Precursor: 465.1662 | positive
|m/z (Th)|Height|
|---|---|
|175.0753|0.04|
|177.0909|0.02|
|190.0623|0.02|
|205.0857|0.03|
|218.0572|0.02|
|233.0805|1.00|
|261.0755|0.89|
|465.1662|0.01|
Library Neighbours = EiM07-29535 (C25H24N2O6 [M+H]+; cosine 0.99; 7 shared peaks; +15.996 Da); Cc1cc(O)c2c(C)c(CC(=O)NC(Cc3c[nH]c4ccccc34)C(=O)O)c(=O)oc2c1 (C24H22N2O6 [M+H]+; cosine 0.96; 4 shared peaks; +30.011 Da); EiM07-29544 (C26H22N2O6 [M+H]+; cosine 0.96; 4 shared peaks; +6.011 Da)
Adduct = [M+H]+
Neutral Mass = 464.1584
Formula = C25H24N2O7
Class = Organic acids and derivatives > Carboxylic acids and derivatives
Groups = carboxylic acid, amide, methoxy, benzene ring, indole
Name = EiM07-20344
Smiles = COc1cc(OC)c2c(C)c(CC(=O)NC(Cc3c[nH]c4ccccc34)C(=O)O)c(=O)oc2c1
Instrument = Orbitrap ID-X
Collision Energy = NCE 15/20/60 merged
